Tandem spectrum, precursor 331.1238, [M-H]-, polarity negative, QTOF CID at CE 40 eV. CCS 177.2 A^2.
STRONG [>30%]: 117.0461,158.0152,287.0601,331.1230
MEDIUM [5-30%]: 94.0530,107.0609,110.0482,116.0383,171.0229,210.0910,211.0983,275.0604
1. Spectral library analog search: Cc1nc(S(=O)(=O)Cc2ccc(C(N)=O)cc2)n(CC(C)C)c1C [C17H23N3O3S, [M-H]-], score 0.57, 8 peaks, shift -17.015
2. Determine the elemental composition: C16H20N4O2S
3. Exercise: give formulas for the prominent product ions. 287.0601 C13H11N4O2S-, 158.0152 C5H6N2O2S-, 117.0461 C7H5N2-
4. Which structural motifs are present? aniline nitrogen; nitrile; sulfonamide; benzene ring; pyrazole
5. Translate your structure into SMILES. Cc1nn(CC(C)C)c(C)c1S(=O)(=O)Nc1ccccc1C#N
6. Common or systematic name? N-(2-cyanophenyl)-3,5-dimethyl-1-(2-methylpropyl)-1H-pyrazole-4-sulfonamide
